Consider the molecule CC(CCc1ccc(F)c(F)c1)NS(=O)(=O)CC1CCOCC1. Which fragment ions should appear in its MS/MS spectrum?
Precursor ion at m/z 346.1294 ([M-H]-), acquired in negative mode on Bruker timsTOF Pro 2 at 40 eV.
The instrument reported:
63.9623:29 64.9700:16 78.9724:6 79.9810:23 105.9965:27 113.0212:13 127.0362:6 141.0525:39 163.0434:8 167.0676:38 178.0538:70 184.0947:100 204.0705:5 248.0559:10 346.1313:30
CCS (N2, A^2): 182.0
